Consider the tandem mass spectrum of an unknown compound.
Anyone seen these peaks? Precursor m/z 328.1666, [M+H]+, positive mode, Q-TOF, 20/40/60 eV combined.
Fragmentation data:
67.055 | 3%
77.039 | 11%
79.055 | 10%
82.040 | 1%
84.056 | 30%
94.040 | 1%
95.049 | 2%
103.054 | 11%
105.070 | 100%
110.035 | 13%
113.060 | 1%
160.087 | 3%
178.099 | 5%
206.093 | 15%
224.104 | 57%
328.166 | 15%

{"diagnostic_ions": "77.039 = phenyl", "formula": "C18H21N3O3", "groups": "carboxylic acid, amide, benzene ring, pyrazole", "name": "1-{[1-(1-phenylethyl)-1H-pyrazol-3-yl]carbamoyl}cyclopentane-1-carboxylic acid", "smiles": "CC(c1ccccc1)n1ccc(NC(=O)C2(C(=O)O)CCCC2)n1"}
